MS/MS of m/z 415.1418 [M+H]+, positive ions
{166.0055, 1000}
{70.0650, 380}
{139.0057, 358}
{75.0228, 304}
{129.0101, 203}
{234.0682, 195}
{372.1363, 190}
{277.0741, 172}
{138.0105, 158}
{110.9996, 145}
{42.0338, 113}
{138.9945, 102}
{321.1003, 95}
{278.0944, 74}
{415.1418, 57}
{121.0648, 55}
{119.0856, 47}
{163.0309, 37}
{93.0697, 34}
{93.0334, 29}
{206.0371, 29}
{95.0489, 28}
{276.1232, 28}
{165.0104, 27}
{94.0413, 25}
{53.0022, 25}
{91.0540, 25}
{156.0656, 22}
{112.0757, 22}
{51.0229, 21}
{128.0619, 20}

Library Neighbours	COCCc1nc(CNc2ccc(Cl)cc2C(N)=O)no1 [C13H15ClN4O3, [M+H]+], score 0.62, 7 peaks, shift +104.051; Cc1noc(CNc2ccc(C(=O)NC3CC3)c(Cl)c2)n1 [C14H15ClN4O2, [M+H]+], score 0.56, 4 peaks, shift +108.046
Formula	C22H23ClN2O4
Neutral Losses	CHNO (isocyanic acid) to 372.1363
Groups	ester; urea; benzene ring; aryl chloride
Name	2-phenoxyethyl 4-(4-chlorophenyl)-1-ethyl-6-methyl-2-oxo-1,2,3,4-tetrahydropyrimidine-5-carboxylate
Smiles	CCN1C(=O)NC(c2ccc(Cl)cc2)C(C(=O)OCCOc2ccccc2)=C1C
Instrument	Orbitrap ID-X, MSn scans merged into one pseudo-MS2
Collision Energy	merged NCE 20/30/40/60
